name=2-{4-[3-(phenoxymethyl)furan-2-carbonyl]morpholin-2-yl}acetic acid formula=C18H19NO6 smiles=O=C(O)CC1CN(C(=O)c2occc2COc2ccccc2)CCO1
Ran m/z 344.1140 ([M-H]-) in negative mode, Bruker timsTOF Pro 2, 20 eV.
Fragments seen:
mz 93.035 intensity 68
mz 105.035 intensity 6
mz 173.061 intensity 24
mz 217.050 intensity 100
mz 260.093 intensity 11
mz 344.114 intensity 67
